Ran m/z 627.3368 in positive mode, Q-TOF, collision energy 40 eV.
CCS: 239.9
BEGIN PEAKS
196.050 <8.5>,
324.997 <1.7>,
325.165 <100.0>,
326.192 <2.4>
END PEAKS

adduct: [2M+Na]+
formula: C16H22N4O2
precursor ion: C32H44N8NaO4+
fragments: 196.050 C11H6N3O+
smiles: CCN(CC1CCOC1)C(=O)NCc1cn2ccccc2n1
